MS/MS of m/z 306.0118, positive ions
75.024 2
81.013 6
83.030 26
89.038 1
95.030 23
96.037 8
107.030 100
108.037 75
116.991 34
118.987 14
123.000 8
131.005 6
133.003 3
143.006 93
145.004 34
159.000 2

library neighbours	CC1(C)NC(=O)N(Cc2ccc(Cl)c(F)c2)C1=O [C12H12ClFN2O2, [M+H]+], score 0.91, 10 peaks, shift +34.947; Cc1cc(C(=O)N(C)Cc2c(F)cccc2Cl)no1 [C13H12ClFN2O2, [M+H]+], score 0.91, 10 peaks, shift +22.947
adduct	[M+H]+
formula	C10H9ClFN3O3S
fragments	143.006 C7H5ClF+; 108.037 C7H5F+; 107.030 C7H4F+
smiles	Cc1cc(S(=O)(=O)Nc2nonc2C)c(Cl)cc1F
instrument	Bruker timsTOF Pro 2
collision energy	60 eV
ccs	159.2
